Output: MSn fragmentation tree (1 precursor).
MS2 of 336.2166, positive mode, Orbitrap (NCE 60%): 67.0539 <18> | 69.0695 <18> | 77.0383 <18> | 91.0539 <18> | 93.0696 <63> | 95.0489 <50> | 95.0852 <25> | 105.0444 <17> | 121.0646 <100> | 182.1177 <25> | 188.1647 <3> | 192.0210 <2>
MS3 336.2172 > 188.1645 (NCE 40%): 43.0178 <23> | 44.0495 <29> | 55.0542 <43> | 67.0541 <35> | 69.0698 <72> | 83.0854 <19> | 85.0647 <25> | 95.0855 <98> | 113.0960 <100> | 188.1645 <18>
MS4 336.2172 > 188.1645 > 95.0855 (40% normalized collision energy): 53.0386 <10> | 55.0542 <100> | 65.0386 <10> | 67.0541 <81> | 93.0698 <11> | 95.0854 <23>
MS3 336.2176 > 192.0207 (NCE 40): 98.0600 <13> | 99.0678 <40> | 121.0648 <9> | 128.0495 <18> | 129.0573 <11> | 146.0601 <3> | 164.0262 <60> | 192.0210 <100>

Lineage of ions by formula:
C19H30NO4+ -(C9H8O2)-> C10H22NO2+ -(C3H11NO2)-> C7H11+
Adduct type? [M+H]+
Which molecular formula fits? C19H29NO4
Connectivity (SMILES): COCCN(CC1(C)CCOCC1)C(=O)C(C)Oc1ccccc1
Give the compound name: N-(2-methoxyethyl)-N-[(4-methyloxan-4-yl)methyl]-2-phenoxypropanamide
